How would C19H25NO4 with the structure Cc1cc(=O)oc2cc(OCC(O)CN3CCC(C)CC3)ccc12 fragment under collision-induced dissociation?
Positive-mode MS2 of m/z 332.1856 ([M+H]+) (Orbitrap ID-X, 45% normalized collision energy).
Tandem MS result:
dominant (over 30%): 112.112 [C7H14N+] 138.128 [C9H16N+] 332.186 [C19H26NO4+]
intermediate (5 to 30%): 98.096 [C6H12N+] 140.143 [C9H18N+] 156.138 [C9H18NO+] 187.075 [C12H11O2+] 215.071 [C13H11O3+]
